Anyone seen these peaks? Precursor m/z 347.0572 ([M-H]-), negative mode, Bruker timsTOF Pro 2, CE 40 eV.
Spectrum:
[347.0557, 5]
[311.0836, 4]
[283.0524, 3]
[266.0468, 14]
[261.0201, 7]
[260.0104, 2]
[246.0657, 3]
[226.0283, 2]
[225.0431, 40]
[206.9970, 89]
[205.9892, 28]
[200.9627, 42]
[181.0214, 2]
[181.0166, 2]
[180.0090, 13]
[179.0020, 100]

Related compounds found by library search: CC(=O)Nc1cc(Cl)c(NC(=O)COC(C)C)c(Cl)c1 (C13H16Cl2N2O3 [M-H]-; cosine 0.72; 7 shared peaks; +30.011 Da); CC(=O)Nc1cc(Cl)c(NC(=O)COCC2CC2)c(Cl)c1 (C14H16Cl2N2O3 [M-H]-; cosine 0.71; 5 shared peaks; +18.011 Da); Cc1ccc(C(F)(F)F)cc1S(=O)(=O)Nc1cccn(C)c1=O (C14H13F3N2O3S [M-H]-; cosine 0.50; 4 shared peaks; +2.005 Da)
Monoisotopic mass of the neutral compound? 348.0644
Which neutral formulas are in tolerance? C14H18Cl2N2O4 (+0.3 ppm), C12H20Cl2F2N2OS (+0.9 ppm), C10H19ClFN2O6P (-2.4 ppm), C13H17O9P (+9.9 ppm); 121 CHNOPSFCl formulas within 10 ppm
Write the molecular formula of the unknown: C14H18Cl2N2O4
functional_groups: amide; benzene ring; aryl chloride
What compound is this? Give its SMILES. N(C(=O)COCC)c1cc(Cl)c(NC(=O)COCC)c(Cl)c1
Common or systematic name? N-[2,6-dichloro-4-(2-ethoxyacetamido)phenyl]-2-ethoxyacetamide
